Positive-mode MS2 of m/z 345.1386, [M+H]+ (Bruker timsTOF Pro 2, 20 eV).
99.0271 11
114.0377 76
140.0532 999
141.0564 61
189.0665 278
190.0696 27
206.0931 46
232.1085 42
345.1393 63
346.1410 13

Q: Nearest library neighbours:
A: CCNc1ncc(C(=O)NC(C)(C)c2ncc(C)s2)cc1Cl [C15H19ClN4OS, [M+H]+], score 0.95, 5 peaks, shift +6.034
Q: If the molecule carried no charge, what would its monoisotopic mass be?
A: 344.1307
Q: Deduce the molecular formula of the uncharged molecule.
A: C17H20N4O2S
Q: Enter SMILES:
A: Cc1nc(C)c(C(C)NC(=O)c2cccc(N3CCNC3=O)c2)s1
